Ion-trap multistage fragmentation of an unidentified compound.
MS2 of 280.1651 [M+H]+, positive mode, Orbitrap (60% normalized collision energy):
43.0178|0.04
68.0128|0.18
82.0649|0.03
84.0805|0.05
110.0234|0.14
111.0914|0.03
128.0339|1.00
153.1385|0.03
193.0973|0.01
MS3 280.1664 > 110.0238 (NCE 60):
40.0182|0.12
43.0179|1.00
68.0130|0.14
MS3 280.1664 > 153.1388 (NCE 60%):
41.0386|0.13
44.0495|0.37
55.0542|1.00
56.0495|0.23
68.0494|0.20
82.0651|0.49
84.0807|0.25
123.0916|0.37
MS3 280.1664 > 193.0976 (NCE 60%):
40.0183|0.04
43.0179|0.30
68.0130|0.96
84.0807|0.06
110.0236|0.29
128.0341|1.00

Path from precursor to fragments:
C14H22N3O3+ -(C9H18N2O)-> C5H4NO2+
C14H22N3O3+ -(C5H5NO3)-> C9H17N2+
C14H22N3O3+ -(C4H9NO)-> C10H13N2O2+
1. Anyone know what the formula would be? C14H21N3O3
2. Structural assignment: CCCNC(=O)C1CCCN(C(=O)c2ncoc2C)C1
